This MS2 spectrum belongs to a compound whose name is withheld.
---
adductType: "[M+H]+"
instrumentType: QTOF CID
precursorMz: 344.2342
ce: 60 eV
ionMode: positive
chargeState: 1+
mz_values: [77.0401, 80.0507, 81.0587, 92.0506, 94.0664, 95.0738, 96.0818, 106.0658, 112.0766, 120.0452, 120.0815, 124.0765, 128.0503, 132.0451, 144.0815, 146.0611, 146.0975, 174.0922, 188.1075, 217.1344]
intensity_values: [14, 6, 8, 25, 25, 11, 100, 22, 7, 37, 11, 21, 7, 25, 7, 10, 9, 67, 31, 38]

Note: [M+H]+ assumed; M = 344.2342 - 1.0073 = 343.2269 Da.
Of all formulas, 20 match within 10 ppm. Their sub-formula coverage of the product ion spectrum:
C20H29N3O2 +2.8 ppm, 96%
C15H30ClN7 +5.2 ppm, 78%
C13H26FN9O +7.3 ppm, 60%
Flag: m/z 124.0765 has no C15H30ClN7-derived formula; C20H29N3O2 gives C7H10NO+.
Result: C20H29N3O2 explains the most MS/MS signal at +2.8 ppm, RDBE 8.
Peak-by-peak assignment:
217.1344 C13H17N2O+, loss of C7H13NO
188.1075 C12H14NO+, loss of C8H16N2O
174.0922 C11H12NO+, loss of C9H18N2O
120.0452 C7H6NO+, loss of C13H24N2O
96.0818 C6H10N+, loss of C14H20N2O2
94.0664 C6H8N+, loss of C14H22N2O2
92.0506 C6H6N+, loss of C14H24N2O2
Pieces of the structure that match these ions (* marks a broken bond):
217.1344 *CN1CCC(C(=O)Nc2ccccc2)CC1
188.1075 *CCC(CC*)C(=O)Nc1ccccc1
120.0452 *C(=O)Nc1ccccc1
96.0818 *NC1CCCCC1
Candidate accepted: C1CCCCC1NC(=O)CN1CCC(C(=O)Nc2ccccc2)CC1, C20H29N3O2.
